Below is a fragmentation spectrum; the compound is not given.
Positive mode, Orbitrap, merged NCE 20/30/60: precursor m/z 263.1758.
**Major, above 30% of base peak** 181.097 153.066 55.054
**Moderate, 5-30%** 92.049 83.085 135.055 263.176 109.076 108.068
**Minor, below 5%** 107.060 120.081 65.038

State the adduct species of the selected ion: [M+H]+. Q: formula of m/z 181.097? C9H13N2O2+. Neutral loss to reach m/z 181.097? C6H10. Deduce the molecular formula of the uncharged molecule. C15H22N2O2. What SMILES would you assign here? CCOC(=O)c1ccc(NC2CCCCC2)c(N)c1. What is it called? Ferrostatin-1.
